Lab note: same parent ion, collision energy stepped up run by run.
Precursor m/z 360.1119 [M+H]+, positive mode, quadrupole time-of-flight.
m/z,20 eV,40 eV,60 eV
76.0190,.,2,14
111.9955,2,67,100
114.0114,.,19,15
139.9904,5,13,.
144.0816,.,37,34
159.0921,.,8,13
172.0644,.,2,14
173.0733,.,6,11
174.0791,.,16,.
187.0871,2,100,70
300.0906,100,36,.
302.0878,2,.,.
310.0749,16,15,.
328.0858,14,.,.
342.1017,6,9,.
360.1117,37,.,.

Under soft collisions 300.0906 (C16H15ClN3O+) leads; under hard collisions 111.9955 (C5H3ClN+) leads.
fragments: 328.0858 C17H15ClN3O2+, 310.0749 C17H13ClN3O+, 300.0906 C16H15ClN3O+, 187.0871 C11H11N2O+, 159.0921 C10H11N2+, 144.0816 C10H10N+, 139.9904 C6H3ClNO+, 114.0114 C5H5ClN+
formula: C18H18ClN3O3
smiles: c12ccc(NC(=O)c3cc(Cl)ccn3)cc1N(C(=O)COC)CCC2
